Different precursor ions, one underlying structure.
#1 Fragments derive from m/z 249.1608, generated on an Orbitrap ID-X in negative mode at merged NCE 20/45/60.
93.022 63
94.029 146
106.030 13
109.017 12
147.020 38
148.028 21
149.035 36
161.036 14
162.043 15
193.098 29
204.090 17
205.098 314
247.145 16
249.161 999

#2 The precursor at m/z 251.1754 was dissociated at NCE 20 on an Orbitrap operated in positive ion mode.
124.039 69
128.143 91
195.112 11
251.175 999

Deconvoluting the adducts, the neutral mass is 250.1681 from 249.1608 as [M-H]-; 250.1681 from 251.1754 as [M+H]+.
Question: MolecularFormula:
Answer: C14H22N2O2
Question: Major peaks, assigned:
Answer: from the [M-H]- precursor, 205.098 C11H13N2O2-, 149.035 C7H5N2O2-, 94.029 C5H4NO-, 93.022 C5H3NO-
Question: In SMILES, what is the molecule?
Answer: CC(C)CN(CC(C)C)C(=O)c1cncc(O)c1
